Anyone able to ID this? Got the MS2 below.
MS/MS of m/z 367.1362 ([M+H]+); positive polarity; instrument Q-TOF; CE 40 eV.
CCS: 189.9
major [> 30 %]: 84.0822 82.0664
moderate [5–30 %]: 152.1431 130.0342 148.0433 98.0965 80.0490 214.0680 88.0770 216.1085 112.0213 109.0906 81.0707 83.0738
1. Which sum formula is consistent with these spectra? C14H26N2O5S2
2. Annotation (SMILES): O=S(=O)(CCC1CC1)N1CCCC(S(=O)(=O)N2CCOCC2)C1
